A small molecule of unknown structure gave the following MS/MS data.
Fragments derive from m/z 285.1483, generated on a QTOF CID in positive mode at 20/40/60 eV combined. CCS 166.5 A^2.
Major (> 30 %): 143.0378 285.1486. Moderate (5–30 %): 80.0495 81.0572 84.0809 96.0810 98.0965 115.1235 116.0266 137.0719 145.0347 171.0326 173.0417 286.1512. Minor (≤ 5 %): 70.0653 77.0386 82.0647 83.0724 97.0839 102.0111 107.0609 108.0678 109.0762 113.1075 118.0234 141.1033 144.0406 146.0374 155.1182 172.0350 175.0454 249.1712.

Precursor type [M+H]+; M(neutral) = 285.1483 - 1.0073 = 284.1410 Da.
Elemental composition C13H21ClN4O (+2.2 ppm, RDBE 5), picked from 26 formulas within 10 ppm.
So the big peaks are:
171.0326 C7H8ClN2O+, loss of C6H14N2
143.0378 C6H8ClN2+, loss of C7H14N2O
115.1235 C6H15N2+, loss of C7H7ClN2O
98.0965 C6H12N+, loss of C7H10ClN3O
96.0810 C6H10N+, loss of C7H12ClN3O
81.0572 C5H7N+, loss of C8H15ClN3O
80.0495 C5H6N+, loss of C8H16ClN3O
Structure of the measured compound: 2-(4-chloro-3,5-dimethyl-1H-pyrazol-1-yl)-N-[(1-methylpyrrolidin-3-yl)methyl]acetamide, C13H21ClN4O, Cc1nn(CC(=O)NCC2CCN(C)C2)c(C)c1Cl.
